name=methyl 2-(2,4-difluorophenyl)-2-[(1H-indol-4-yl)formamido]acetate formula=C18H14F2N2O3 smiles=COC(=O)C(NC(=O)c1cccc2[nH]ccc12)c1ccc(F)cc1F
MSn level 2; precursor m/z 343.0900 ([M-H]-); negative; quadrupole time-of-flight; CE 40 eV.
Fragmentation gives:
strong (>30%): 141.046 [C9H5N2-] 263.063 [C16H8FN2O-] 266.067 267.074 [C16H9F2N2-] 291.057 [C17H8FN2O2-]
medium (5-30%): 93.015 [C6H2F-] 115.042 116.051 [C8H6N-] 138.015 [C7H2F2N-] 138.019 169.041 [C10H5N2O-] 176.014 236.051 243.055 [C16H7N2O-] 246.060 271.051 [C17H7N2O2-]
weak (<5%): 220.056 247.073 264.073 290.050 [C17H7FN2O2-]
